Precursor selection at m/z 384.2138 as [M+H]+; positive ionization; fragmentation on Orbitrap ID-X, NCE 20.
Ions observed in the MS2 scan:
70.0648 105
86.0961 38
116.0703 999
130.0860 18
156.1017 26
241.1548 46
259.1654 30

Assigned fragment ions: 241.1548 C12H21N2O3+; 116.0703 C5H10NO2+; 86.0961 C5H12N+; 70.0648 C4H8N+. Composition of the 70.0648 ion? C4H8N+. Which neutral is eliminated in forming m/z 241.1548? C6H9NO3. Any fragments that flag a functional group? 86.0961 = leucine/isoleucine immonium, 70.0648 = pyrrolinium (proline/pyrrolidine immonium). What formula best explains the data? C18H29N3O6. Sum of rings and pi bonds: 6. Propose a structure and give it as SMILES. CCCNC(=O)C1OC1C(=O)NC(C(=O)N1CCCC1C(=O)O)C(C)CC.
